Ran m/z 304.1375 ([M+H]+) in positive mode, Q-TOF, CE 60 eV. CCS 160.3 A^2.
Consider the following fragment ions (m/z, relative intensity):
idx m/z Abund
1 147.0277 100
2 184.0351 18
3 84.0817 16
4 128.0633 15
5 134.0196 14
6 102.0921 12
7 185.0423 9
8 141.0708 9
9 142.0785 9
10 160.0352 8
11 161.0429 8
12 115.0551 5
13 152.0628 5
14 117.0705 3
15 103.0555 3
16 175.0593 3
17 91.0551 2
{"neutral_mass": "303.1293", "formula": "C17H21NO2S", "rdbe": "8", "groups": "amide, alcohol, benzene ring, pyrrolidine, thiophene", "name": "4-(1-benzothiophen-3-yl)-1-[(2R)-2-(hydroxymethyl)pyrrolidin-1-yl]butan-1-one", "smiles": "C(=O)(CCCc1csc2ccccc12)N1CCCC1CO"}
